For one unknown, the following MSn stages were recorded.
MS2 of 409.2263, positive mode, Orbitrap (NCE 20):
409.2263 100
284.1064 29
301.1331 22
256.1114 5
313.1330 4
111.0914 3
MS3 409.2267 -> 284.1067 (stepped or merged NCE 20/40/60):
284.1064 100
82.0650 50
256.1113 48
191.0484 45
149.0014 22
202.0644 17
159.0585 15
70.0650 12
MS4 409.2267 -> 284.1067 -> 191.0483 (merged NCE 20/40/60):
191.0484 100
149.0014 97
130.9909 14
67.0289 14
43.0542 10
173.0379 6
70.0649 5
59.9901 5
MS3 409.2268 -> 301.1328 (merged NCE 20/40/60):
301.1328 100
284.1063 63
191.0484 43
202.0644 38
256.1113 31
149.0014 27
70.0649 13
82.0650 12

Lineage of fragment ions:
C20H33N4O3S+ -(C8H15N)-> C12H18N3O3S+ -(C6H7N)-> C6H11N2O3S+
C20H33N4O3S+ -(C8H12)-> C12H21N4O3S+
- Adduct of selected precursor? [M+H]+
- Based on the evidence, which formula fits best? C20H32N4O3S
- Structure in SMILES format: CC(C)n1cnc(S(=O)(=O)N2CCC(C(=O)NCCC3=CCCCC3)CC2)c1
- What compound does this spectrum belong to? N-[2-(CYCLOHEX-1-EN-1-YL)ETHYL]-1-{[1-(PROPAN-2-YL)-1H-IMIDAZOL-4-YL]SULFONYL}PIPERIDINE-4-CARBOXAMIDE
